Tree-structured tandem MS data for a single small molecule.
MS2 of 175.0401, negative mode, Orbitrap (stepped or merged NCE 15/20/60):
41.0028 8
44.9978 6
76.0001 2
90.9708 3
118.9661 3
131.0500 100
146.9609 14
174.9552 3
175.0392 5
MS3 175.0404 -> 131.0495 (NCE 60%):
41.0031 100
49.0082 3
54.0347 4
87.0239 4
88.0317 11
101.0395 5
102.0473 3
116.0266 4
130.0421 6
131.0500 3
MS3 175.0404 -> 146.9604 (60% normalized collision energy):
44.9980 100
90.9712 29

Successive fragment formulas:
C10H7O3- -(CO2)-> C9H7O-
{"adduct": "[M-H]-", "formula": "C10H8O3", "smiles": "Cc1cccc2cc(C(=O)O)oc12"}
